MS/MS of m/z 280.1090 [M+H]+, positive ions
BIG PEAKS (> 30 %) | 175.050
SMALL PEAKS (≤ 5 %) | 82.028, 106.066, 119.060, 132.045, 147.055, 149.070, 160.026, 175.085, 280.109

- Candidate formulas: C13H14FN3O3 (-0.7 ppm), C10H18ClF4NO (+1.5 ppm), C7H15FN7O2P (+3.0 ppm); 14 CHNOPSFCl formulas within 5 ppm
- What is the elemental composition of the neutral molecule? C13H14FN3O3
- Label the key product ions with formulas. 175.050 C9H7N2O2+; 132.045 C5H7FNO2+
- Proper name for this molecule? (3-fluoro-1-{7-methoxypyrazolo[1,5-a]pyridine-3-carbonyl}azetidin-3-yl)methanol
- Propose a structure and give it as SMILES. COc1cccc2c(C(=O)N3CC(F)(CO)C3)cnn12
- Instrument: Orbitrap ID-X
- Which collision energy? 30% (normalized)
